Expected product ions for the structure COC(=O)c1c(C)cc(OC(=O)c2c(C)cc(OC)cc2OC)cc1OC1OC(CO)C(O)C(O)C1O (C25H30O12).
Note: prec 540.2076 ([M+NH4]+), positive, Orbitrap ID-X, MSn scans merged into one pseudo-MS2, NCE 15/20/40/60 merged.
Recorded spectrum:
> {361.1287, 5} "C19H21O7+"
> {179.0705, 100} "C10H11O3+"
> {164.0470, 7} "C9H8O3+"
> {136.0520, 26} "C8H8O2+"
> {121.0649, 5} "C8H9O+"
> {121.0285, 10}
> {108.0570, 3} "C7H8O+"
> {93.0335, 25}
> {91.0542, 9} "C7H7+"
> {78.0464, 7}
> {77.0386, 3} "C6H5+"
> {65.0386, 7}
